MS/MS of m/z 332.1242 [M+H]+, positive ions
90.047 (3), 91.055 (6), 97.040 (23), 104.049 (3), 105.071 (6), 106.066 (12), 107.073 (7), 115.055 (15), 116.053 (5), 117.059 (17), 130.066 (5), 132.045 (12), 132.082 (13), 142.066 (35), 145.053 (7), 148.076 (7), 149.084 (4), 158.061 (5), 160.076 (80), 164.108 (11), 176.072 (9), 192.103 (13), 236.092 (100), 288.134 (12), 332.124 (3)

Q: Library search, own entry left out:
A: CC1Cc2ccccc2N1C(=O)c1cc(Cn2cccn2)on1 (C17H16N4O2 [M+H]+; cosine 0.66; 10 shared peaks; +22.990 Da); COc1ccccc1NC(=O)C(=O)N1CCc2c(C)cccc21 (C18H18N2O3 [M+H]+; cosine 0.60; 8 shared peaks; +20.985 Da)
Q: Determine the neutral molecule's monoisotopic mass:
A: 331.1168
Q: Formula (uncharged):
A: C16H17N3O5
Q: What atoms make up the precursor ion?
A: C16H18N3O5+
Q: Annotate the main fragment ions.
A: 288.134 C15H18N3O3+, 236.092 C12H14NO4+, 192.103 C11H14NO2+, 160.076 C10H10NO+, 142.066 C10H8N+, 132.082 C9H10N+, 117.059 C8H7N+, 97.040 C4H5N2O+
Q: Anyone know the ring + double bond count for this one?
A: 10
Q: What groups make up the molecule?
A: carboxylic acid; amide; methoxy; benzene ring; pyrimidine
Q: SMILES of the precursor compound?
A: COC(C)(C(=O)O)C(=O)Nc1cccc(Cn2cccnc2=O)c1
Q: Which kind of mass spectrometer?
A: Bruker timsTOF Pro 2
Q: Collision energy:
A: 20/40/60 eV combined
Q: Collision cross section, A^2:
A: 182.4
